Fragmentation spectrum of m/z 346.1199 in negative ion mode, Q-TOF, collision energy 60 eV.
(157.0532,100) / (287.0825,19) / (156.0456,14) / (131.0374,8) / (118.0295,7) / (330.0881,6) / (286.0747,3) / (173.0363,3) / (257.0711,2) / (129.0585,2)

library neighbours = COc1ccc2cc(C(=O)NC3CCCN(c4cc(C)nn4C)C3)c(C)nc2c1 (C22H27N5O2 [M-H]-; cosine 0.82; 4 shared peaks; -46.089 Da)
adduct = [M-H]-
candidate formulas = C20H17N3O3 (+0.5 ppm), C10H24ClFN5O3P (-5.1 ppm), C12H21F4N3O2S (-5.4 ppm), C10H20F3N5O3S (+9.5 ppm); 75 CHNOPSFCl formulas within 10 ppm
formula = C20H17N3O3
precursor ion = C20H16N3O3-
fragments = 287.0825 C18H11N2O2-; 157.0532 C10H7NO-; 156.0456 C10H6NO-; 131.0374 C8H5NO-; 118.0295 C7H4NO-
groups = amide, lactam, methoxy, benzene ring, pyridine
smiles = COc1ccc2cc(C(=O)Nc3ccc4c(c3)C(=O)NC4)c(C)nc2c1
